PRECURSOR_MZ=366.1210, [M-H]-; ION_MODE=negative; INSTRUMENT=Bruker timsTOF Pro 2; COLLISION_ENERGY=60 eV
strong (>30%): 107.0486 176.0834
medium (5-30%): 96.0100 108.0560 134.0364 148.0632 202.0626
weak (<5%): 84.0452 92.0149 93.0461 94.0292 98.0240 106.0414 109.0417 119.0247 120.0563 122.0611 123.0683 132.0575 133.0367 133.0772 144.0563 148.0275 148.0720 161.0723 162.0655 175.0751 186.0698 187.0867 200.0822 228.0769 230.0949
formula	C18H17N5O4
smiles	O=C(CCc1nc(-c2ccoc2)no1)Nc1ccc(NC(=O)C2CC2)nc1
name	N-(5-{3-[3-(furan-3-yl)-1,2,4-oxadiazol-5-yl]propanamido}pyridin-2-yl)cyclopropanecarboxamide
